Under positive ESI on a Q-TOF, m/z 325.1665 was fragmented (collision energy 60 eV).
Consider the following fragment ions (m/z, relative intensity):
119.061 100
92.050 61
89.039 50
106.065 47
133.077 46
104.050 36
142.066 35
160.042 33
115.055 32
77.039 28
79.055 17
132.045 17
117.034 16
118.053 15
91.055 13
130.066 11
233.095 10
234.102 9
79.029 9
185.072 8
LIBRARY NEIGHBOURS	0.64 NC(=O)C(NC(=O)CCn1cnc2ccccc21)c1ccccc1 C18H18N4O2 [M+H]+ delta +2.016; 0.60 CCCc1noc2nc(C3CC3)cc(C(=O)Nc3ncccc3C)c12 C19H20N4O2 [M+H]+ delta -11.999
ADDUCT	[M+H]+
CANDIDATE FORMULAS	C18H20N4O2 (+1.8 ppm), C15H24ClF3N2 (+3.7 ppm), C14H26ClFN2O3 (-7.3 ppm), C11H25FN6S2 (+8.0 ppm); 33 CHNOPSFCl formulas within 10 ppm
FORMULA	C18H20N4O2
FRAGMENTS	160.042 C9H6NO2+, 142.066 C10H8N+, 133.077 C8H9N2+, 119.061 C7H7N2+, 106.065 C7H8N+, 104.050 C7H6N+, 89.039 C7H5+, 77.039 C6H5+
DIAGNOSTIC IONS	77.039 = phenyl
GROUPS	amide, benzene ring, pyrimidine
NAME	2-cyclopropyl-N-[5-(ethylcarbamoyl)-2-methylphenyl]pyrimidine-4-carboxamide
SMILES	c1(C2CC2)nccc(C(=O)Nc2cc(C(=O)NCC)ccc2C)n1
